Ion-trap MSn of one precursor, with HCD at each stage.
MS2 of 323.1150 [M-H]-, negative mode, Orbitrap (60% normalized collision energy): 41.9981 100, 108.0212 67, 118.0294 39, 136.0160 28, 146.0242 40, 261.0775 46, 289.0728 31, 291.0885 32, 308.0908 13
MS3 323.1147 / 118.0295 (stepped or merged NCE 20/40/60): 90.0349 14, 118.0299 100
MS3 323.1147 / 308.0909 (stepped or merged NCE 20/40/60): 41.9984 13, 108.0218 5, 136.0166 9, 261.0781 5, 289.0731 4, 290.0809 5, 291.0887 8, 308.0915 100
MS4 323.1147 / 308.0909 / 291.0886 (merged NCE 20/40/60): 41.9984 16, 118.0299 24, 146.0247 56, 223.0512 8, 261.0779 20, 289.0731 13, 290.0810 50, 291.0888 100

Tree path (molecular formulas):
C17H15N4O3-, minus C10H11N3O2 gives C7H4NO-
C17H15N4O3-, minus CH3 gives C16H12N4O3-, minus HO gives C16H11N4O2-
FORMULA	C17H16N4O3
SMILES	COc1ccc(O)c(C(=O)NCc2ccc(-n3ccnc3)nc2)c1
